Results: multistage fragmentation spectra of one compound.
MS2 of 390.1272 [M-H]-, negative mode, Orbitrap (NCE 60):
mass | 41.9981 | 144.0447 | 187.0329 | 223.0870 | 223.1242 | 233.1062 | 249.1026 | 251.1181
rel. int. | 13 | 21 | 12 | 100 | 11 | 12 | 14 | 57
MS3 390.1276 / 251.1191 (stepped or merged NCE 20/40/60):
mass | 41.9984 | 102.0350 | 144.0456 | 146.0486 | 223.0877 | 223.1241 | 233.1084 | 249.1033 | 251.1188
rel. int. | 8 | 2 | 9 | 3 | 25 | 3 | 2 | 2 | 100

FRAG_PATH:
C22H20N3O2S-, minus C6H5NOS gives C16H15N2O-
1. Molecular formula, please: C22H21N3O2S
2. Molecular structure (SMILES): c1cc(NC(=O)NCc2cccs2)cc2c1CCCN2C(=O)c1ccccc1
